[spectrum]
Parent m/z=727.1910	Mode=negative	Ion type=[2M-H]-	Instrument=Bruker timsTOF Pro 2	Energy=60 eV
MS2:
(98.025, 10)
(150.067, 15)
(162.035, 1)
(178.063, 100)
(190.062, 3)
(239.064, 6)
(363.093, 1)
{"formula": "C16H14F2N4O4", "fragments": "178.063 C8H8N3O2-; 150.067 C7H8N3O-; 98.025 C4H4NO2-", "smiles": "O=C(O)Cn1ccc(NC(=O)C2CC(=O)N(c3ccc(F)cc3F)C2)n1"}
